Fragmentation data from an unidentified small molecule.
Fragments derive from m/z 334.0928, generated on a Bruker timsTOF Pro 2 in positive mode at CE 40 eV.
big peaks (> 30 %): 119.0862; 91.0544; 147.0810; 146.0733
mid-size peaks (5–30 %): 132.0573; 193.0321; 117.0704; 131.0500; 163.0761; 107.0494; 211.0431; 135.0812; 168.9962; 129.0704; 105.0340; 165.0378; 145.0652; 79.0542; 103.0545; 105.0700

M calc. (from [M+H]+): 334.0928 - 1.0073 = 333.0855 Da
Elemental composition C14H17F2NO4S (+2.7 ppm, RDBE 6), picked from 73 formulas within 10 ppm.
Can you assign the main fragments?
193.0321 C10H9O2S+, loss of C4H9F2NO2
147.0810 C10H11O+, loss of C4H7F2NO3S
145.0652 C10H9O+, loss of C4H9F2NO3S
132.0573 C9H8O+, loss of C5H10F2NO3S
129.0704 C10H9+, loss of C4H9F2NO4S
117.0704 C9H9+, loss of C5H9F2NO4S
107.0494 C7H7O+, loss of C7H11F2NO3S
105.0340 C7H5O+, loss of C7H13F2NO3S
91.0544 C7H7+, loss of C7H11F2NO4S; benzyl/tropylium
Substructures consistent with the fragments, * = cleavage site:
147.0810 *c1cccc2c1OC(C)(C)C2
145.0652 *c1cccc2c1OC(C)(C)C2
Final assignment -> 3-(difluoromethoxy)-1-[(2,2-dimethyl-2,3-dihydro-1-benzofuran-7-yl)sulfonyl]azetidine, C14H17F2NO4S, CC1(C)Cc2cccc(S(=O)(=O)N3CC(OC(F)F)C3)c2O1
